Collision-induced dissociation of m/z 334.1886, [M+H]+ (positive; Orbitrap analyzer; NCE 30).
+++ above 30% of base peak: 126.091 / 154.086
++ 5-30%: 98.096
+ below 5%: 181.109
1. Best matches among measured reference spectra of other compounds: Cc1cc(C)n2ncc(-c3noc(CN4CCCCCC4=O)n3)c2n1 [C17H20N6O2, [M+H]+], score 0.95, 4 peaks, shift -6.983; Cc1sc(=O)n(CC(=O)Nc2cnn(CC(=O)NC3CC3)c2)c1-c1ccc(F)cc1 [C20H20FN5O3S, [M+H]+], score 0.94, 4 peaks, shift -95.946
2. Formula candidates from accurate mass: C15H28ClN3O3 (-1.8 ppm), C16H23N5O3 (+3.7 ppm), C16H23F4N3 (-4.5 ppm); 10 CHNOPSFCl formulas within 5 ppm
3. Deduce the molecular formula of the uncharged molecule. C16H23N5O3
4. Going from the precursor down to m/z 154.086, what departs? C8H12N4O
5. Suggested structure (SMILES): O=C(CN1CCCCCC1=O)NC1CCN(c2ncc[nH]c2=O)C1
